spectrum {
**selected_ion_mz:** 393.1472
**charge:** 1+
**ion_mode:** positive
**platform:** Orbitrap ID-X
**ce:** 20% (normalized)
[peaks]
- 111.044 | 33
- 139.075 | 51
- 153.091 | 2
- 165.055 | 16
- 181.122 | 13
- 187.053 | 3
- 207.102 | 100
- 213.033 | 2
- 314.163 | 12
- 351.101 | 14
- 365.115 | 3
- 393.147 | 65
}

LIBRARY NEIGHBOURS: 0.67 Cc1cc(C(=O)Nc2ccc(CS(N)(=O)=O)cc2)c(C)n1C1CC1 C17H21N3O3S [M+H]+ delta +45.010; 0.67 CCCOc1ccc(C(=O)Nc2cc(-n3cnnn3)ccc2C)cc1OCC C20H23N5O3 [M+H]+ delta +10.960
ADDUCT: [M+H]+
FORMULA: C19H24N2O5S
FRAGMENTS: 351.101 C16H19N2O5S+; 314.163 C18H22N2O3+; 207.102 C12H15O3+; 181.122 C11H17O2+; 165.055 C9H9O3+; 139.075 C8H11O2+
NEUTRAL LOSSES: C3H6 (propene) to 351.101
SMILES: CCCOc1ccc(C(=O)Nc2cccc(NS(C)(=O)=O)c2)cc1OCC
